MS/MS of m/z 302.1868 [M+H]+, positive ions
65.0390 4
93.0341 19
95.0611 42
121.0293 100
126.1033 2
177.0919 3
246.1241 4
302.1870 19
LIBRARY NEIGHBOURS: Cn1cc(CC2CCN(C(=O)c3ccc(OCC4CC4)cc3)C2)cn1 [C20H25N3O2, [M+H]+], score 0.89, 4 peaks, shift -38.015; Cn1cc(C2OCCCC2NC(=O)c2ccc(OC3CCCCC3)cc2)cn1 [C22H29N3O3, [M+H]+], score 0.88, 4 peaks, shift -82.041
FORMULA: C17H23N3O2
FRAGMENTS: 121.0293 C7H5O2+; 95.0611 C5H7N2+; 93.0341 C6H5O+
SMILES: CN(Cc1nccn1C)C(=O)c1ccc(OC(C)(C)C)cc1
INSTRUMENT: Bruker timsTOF Pro 2
COLLISION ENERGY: 20/40/60 eV combined
CCS: 182.2
